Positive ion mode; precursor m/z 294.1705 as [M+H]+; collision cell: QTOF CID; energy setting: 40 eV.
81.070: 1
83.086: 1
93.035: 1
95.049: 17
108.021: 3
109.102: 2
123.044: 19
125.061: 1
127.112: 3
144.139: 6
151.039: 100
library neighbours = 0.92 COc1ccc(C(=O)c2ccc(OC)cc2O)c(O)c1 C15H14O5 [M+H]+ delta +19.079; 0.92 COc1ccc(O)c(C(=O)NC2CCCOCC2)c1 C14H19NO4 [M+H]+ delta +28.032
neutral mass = 293.1627
formula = C16H23NO4
groups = amide, phenol, methoxy, benzene ring
smiles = C(CNC(=O)c1cc(OC)ccc1O)C1CCOC(C)C1
